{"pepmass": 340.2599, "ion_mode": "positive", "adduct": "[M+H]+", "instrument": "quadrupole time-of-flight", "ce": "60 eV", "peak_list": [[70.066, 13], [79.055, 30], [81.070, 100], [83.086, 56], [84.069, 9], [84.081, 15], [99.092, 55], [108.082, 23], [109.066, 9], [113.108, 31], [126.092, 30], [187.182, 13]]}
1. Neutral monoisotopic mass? 339.2522
2. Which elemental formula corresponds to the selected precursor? C18H34N3O3+
3. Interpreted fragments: 126.092 C7H12NO+; 113.108 C6H13N2+; 108.082 C7H10N+; 99.092 C5H11N2+; 84.081 C5H10N+; 83.086 C6H11+; 81.070 C6H9+; 79.055 C6H7+
4. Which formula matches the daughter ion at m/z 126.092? C7H12NO+
5. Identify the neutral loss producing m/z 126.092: C11H22N2O2
6. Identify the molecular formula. C18H33N3O3
7. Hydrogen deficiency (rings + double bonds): 4
8. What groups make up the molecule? amide; alcohol; tertiary amine; piperazine
9. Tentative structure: CC(C)(C)C(O)CN1CCN(C(=O)C2CCC(C(N)=O)CC2)CC1
